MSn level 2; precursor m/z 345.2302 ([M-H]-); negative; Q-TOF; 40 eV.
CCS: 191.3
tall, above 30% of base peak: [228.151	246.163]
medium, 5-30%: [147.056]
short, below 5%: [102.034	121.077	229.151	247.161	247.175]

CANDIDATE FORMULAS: C19H30N4O2 (+1.7 ppm), C14H31ClN8 (+4.2 ppm), C12H27FN10O (+6.2 ppm), C16H34N4O2S (-8.0 ppm), C16H31F5N2 (-9.4 ppm); 18 CHNOPSFCl formulas within 10 ppm
FORMULA: C19H30N4O2
FRAGMENTS: 228.151 C14H18N3-; 147.056 C8H7N2O-; 102.034 C7H4N-
SMILES: CC(C)CNC(=O)NC(=O)CNc1ccccc1N1CCCCCC1
NAME: 1-(2-{[2-(azepan-1-yl)phenyl]amino}acetyl)-3-(2-methylpropyl)urea
